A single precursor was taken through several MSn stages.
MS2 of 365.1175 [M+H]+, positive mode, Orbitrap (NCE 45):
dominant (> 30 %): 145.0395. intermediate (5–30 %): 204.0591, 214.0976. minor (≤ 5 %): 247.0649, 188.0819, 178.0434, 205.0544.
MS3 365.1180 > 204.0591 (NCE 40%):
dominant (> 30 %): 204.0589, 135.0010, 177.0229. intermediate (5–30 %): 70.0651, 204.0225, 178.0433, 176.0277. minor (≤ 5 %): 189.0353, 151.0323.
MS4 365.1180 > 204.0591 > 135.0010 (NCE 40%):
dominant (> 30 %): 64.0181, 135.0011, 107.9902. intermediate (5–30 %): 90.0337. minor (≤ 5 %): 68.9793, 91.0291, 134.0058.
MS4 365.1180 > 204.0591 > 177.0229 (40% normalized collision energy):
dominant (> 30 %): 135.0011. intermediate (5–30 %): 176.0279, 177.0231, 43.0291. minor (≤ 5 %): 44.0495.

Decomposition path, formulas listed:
C18H17N6OS+ -(C8H7N3O)-> C10H10N3S+ -(C4H7N)-> C6H3N2S+
Question: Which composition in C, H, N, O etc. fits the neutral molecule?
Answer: C18H16N6OS
Question: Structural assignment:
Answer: O=C(c1cnc2ccccn12)N1CCN(c2ncnc3ccsc23)CC1
Question: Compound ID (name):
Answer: 1-{imidazo[1,2-a]pyridine-3-carbonyl}-4-{thieno[3,2-d]pyrimidin-4-yl}piperazine
